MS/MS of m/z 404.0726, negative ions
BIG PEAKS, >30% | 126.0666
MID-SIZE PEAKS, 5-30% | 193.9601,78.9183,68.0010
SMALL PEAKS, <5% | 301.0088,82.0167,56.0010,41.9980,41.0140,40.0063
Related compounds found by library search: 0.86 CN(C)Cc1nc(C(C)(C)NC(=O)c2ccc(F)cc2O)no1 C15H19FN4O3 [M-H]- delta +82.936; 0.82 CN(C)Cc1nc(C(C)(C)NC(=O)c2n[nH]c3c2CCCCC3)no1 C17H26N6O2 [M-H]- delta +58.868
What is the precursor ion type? [M-H]-
Exact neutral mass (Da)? 405.0800
Candidate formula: C17H20BrN5O2
Identify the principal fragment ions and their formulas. 126.0666 C5H8N3O-; 78.9183 Br-; 68.0010 C2N2O-; 41.9980 CNO-; 41.0140 CHN2-
Identify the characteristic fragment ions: 78.9183 = bromide; 41.9980 = cyanate
SMILES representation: CN(C)Cc1nc(C(C)(C)NC(=O)c2cc3ccc(Br)cc3[nH]2)no1
Instrument: Orbitrap ID-X
CE: NCE 60%
